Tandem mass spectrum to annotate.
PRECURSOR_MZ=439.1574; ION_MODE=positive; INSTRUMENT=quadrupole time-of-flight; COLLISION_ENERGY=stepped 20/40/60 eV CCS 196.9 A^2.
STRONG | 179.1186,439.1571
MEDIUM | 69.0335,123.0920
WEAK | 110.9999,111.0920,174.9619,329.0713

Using [M+H]+, the arithmetic 439.1574 - 1.0073 gives 438.1501 Da for M.
We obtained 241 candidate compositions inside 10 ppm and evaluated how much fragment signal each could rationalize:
C12H27N10O2PS2 +0.9 ppm, 100%
C11H20F6N10S +0.9 ppm, 100%
C15H24F2N6O5S +1.0 ppm, 100%
C17H30N2O7S2 +1.6 ppm, 100%
C20H27ClN4O3S +2.0 ppm, 100%
Equal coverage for C20H27ClN4O3S and C11H20F6N10S in the MS/MS; the formula we report is C20H27ClN4O3S (+2.0 ppm, RDBE 9).
Fragment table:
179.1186 C10H15N2O+, loss of C10H13ClN2O2S
123.0920 C7H11N2+, loss of C13H17ClN2O3S
69.0335 C4H5O+, loss of C16H23ClN4O2S
Correct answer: Cc1nn(CC(C)C(=O)N2CCN(S(=O)(=O)c3ccc(Cl)cc3)CC2)c(C)c1C with formula C20H27ClN4O3S
